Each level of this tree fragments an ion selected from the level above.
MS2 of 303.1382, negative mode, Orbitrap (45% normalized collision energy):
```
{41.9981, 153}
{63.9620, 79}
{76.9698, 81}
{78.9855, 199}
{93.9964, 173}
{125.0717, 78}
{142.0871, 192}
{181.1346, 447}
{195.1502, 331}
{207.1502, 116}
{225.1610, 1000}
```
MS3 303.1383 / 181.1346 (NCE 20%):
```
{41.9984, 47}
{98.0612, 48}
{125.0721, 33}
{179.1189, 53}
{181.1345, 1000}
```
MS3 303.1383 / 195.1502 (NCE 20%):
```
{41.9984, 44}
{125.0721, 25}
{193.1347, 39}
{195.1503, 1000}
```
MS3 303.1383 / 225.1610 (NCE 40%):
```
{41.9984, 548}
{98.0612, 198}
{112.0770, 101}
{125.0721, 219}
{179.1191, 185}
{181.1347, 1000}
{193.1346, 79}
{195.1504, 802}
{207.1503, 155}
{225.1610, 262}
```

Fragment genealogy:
C13H23N2O4S-, minus C3H6O3S gives C10H17N2O-
C13H23N2O4S-, minus C2H4O3S gives C11H19N2O-
C13H23N2O4S-, minus CH2O2S gives C12H21N2O2-
{"adduct": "[M-H]-", "formula": "C13H24N2O4S", "smiles": "CC1CC(C(=O)NC2CCCN(S(C)(=O)=O)C2)CCO1"}
